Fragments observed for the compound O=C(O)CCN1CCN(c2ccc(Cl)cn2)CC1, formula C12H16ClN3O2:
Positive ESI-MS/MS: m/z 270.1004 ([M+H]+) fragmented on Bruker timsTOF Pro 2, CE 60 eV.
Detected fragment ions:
strong (>30%): 111.9952 [C5H3ClN+]
medium (5-30%): 155.0374 [C7H8ClN2+] 76.0183 [C5H2N+] 119.0611 [C7H7N2+] 153.0218 [C7H6ClN2+] 129.0215 [C5H6ClN2+] 128.0267 181.0535 [C9H10ClN2+] 141.0209 [C6H6ClN2+] 165.0218 [C8H6ClN2+]
Ion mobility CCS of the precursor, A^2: 161.7
